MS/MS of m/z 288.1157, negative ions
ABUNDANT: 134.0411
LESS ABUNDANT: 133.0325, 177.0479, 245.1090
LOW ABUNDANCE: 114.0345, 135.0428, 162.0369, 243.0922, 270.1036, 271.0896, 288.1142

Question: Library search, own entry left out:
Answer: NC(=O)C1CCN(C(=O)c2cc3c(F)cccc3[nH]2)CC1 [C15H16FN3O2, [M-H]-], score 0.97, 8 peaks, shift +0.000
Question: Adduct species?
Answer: [M-H]-
Question: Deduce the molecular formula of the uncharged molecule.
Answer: C15H16FN3O2
Question: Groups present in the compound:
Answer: amide, benzene ring, indole, piperidine, aryl fluoride
Question: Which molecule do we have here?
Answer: 1-(5-fluoro-1H-indole-2-carbonyl)piperidine-4-carboxamide
Question: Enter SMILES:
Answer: NC(=O)C1CCN(C(=O)c2cc3cc(F)ccc3[nH]2)CC1
Question: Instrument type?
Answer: Bruker timsTOF Pro 2
Question: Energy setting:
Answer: 40 eV
Question: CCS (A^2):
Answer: 165.0
